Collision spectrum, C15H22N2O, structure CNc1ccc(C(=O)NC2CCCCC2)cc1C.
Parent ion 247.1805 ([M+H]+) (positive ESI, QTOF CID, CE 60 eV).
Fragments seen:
- 30-100%: 77.039 [C6H5+],91.054 [C7H7+],106.065 [C7H8N+],107.073 [C7H9N+]
- 5-30%: 79.054 [C6H7+],80.049 [C5H6N+],93.070 [C7H9+],103.055 [C8H7+],105.058 [C7H7N+],120.081 [C8H10N+],122.096 [C8H12N+],134.060 [C8H8NO+],148.076 [C9H10NO+]
